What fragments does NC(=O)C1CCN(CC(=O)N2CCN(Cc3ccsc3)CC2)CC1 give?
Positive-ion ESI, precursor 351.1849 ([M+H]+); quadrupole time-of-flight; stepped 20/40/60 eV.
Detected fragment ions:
- MAJOR (above 30% of base peak): 141.1030 / 351.1857
- MODERATE (5-30%): 96.0814 / 98.0605 / 112.0761 / 334.1593
- MINOR (below 5%): 97.0111 / 124.0761 / 126.0919
CCS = 192.6
